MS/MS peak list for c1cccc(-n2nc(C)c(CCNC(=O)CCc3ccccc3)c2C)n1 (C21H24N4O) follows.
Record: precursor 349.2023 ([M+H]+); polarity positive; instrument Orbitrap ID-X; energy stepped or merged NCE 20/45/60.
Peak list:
200.1182 100 C12H14N3+
349.2021 92 C21H25N4O+
217.1449 14 C12H17N4+
159.0915 13
105.0697 13 C8H9+
157.0886 6 C11H11N+
91.0540 6 C7H7+
96.0442 4 C5H6NO+
183.0916 2 C12H11N2+
96.0806 2
131.0602 2
106.0650 2 C7H8N+
